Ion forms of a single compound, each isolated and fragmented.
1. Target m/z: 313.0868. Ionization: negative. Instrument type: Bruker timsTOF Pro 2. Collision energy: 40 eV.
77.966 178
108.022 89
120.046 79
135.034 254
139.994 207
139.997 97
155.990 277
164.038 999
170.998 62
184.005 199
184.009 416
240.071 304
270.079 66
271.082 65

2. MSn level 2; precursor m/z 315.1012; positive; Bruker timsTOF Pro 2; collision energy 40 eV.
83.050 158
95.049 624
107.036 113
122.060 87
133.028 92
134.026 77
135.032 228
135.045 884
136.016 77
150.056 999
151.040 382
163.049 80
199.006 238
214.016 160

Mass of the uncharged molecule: 314.0941 from 313.0868 as [M-H]-, 314.0939 from 315.1012 as [M+H]+.
{"formula": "C13H18N2O5S", "fragments": "from the [M+H]+ precursor, 214.016 C8H8NO4S+, 199.006 C8H7O4S+, 150.056 C8H8NO2+, 135.045 C8H7O2+, 135.032 C7H5NO2+", "name": "2-methoxy-5-{[(oxolan-3-yl)methyl]sulfamoyl}benzamide", "smiles": "COc1ccc(S(=O)(=O)NCC2CCOC2)cc1C(N)=O"}
